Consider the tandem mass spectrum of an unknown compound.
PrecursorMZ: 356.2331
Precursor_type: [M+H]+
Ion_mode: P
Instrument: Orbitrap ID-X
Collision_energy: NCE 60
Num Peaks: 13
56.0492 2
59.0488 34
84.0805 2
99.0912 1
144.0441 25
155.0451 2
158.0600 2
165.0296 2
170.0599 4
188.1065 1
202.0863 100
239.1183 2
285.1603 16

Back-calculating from [M+H]+, 356.2331 - 1.0073 yields a neutral mass of 355.2258 Da.
Mass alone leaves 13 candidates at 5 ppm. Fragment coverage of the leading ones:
C21H29N3O2 -0.4 ppm, 98%
C11H27F2N9O2 +0.7 ppm, 82%
C13H31ClFN7O -1.2 ppm, 81%
Selected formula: C21H29N3O2 (error -0.4 ppm, RDBE 9).
Given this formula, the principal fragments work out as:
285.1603 C17H21N2O2+, loss of pyrrolidine (C4H9N)
202.0863 C12H12NO2+, loss of C9H18N2
170.0599 C11H8NO+, loss of C10H22N2O
144.0441 C9H6NO+, loss of C12H24N2O
59.0488 C3H7O+, loss of C18H23N3O
Structural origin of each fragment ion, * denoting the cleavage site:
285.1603 *CC1CCCN1C(=O)c1cn(CCOC)c2ccccc12
202.0863 *C(=O)c1cn(CCOC)c2ccccc12
170.0599 *CCn1cc(C(*)=O)c2ccccc21
144.0441 *C(=O)c1cn(*)c2ccccc12
Final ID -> COCCn1cc(C(=O)N2CCCC2CN2CCCC2)c2ccccc21 | C21H29N3O2
